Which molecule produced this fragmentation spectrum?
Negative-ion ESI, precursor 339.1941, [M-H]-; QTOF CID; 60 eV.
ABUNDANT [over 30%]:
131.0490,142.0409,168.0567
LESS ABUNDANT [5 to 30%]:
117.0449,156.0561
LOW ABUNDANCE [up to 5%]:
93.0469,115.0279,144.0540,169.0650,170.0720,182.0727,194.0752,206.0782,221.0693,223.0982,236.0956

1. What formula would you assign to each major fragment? 223.0982 C13H11N4-, 168.0567 C10H6N3-, 156.0561 C9H6N3-, 117.0449 C7H5N2-
2. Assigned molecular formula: C18H24N6O
3. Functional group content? tertiary amine, benzene ring, morpholine, imidazole, pyrazole
4. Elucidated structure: CCN1CCOC(CNc2nc3ccccc3[nH]2)C1c1ccnn1C
